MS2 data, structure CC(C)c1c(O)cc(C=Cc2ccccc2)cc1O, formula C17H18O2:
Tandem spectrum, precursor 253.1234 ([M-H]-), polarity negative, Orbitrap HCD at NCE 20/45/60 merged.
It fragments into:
67.018 3
83.050 16
209.132 2
211.075 5
253.122 100
